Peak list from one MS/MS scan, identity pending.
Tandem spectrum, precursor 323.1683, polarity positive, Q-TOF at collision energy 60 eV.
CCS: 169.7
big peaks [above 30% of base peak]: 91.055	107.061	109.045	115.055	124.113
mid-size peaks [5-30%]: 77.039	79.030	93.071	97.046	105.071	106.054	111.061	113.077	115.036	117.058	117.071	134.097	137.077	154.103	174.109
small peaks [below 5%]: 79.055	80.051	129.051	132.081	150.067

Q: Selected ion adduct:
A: [M+H]+
Q: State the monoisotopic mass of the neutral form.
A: 322.1605
Q: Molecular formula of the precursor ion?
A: C16H21F2N4O+
Q: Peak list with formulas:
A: 174.109 C9H14F2N+, 154.103 C9H13FN+, 129.051 C7H7F2+, 124.113 C8H14N+, 115.036 C6H5F2+, 113.077 C7H10F+, 111.061 C7H8F+, 109.045 C7H6F+
Q: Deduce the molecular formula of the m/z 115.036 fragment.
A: C6H5F2+
Q: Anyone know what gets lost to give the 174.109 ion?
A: C7H7N3O
Q: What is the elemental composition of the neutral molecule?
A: C16H20F2N4O
Q: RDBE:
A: 8
Q: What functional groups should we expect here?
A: urea, piperidine, pyrrolidine
Q: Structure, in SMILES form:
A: O=C(NCCc1cnccn1)N1C2CCC1CC1(C2)CC1(F)F
Q: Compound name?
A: 3',3'-difluoro-N-[2-(pyrazin-2-yl)ethyl]-8-azaspiro[bicyclo[3.2.1]octane-3,1'-cyclopropane]-8-carboxamide
